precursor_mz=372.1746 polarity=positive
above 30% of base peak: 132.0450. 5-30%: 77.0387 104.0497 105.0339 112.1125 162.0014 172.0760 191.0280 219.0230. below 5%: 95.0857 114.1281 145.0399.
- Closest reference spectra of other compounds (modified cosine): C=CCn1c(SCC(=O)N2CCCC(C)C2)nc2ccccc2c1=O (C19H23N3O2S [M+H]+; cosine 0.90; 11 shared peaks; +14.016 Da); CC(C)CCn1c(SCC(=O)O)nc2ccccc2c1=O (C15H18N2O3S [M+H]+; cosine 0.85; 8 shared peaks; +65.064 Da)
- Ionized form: [M+H]+
- Molecule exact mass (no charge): 371.1667
- Formula: C20H25N3O2S
- Inferred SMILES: C=CCn1c(SCC(=O)N2CCCCC2CC)nc2ccccc2c1=O
- MS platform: Bruker timsTOF Pro 2
- Collision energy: 60 eV
- Collision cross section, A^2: 189.4
